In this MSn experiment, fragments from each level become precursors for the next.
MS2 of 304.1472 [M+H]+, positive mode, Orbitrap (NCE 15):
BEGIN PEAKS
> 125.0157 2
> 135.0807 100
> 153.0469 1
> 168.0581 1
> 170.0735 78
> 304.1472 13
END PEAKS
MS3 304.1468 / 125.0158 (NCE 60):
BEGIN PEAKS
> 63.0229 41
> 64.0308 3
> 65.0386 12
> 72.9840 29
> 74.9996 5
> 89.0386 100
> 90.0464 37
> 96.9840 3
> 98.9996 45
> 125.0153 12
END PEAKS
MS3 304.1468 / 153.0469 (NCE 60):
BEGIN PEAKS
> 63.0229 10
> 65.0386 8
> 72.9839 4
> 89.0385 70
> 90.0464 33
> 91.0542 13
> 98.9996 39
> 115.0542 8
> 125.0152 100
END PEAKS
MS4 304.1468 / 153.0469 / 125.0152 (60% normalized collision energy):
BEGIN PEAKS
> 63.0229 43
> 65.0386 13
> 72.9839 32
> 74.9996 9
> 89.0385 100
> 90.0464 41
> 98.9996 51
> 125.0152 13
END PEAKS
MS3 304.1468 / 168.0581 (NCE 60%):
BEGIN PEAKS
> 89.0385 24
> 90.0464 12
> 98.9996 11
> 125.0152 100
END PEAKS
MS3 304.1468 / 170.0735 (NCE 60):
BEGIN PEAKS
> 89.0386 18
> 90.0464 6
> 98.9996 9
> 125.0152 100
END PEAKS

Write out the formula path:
C18H23ClNO+, minus C11H17NO gives C7H6Cl+
C18H23ClNO+, minus C9H13NO gives C9H10Cl+, minus C2H4 gives C7H6Cl+
C18H23ClNO+, minus C9H12O gives C9H11ClN+
C18H23ClNO+, minus C9H10O gives C9H13ClN+
formula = C18H22ClNO
class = Phenylpropylamines
smiles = c1(Cl)ccccc1CCCNC(C)c1cccc(OC)c1
name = Tecalcet
